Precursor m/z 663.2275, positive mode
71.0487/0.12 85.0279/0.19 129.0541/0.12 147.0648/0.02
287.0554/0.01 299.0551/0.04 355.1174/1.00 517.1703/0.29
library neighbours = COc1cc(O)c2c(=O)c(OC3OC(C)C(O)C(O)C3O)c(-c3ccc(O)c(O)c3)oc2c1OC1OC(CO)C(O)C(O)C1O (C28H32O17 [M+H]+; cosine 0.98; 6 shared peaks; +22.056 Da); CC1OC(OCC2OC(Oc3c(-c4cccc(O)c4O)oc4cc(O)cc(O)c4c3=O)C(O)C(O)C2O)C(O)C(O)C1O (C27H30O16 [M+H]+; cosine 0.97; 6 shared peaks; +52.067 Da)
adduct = [M+H]+
neutral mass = 662.2211
formula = C32H38O15
neutral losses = C6H10O4 (an anhydro-deoxyhexose) to 517.1703
class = Phenylpropanoids and polyketides / Flavonoids
np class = Shikimates and Phenylpropanoids > Flavonoids > Flavonols
smiles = CC(C)=CCc1c(OC2OC(CO)C(O)C(O)C2O)cc(O)c2c(=O)c(OC3OC(C)C(O)C(O)C3O)c(-c3ccc(O)cc3)oc12
name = Epimedoside A
main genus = Epimedium
instrument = Orbitrap ID-X
collision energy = 20% (normalized)
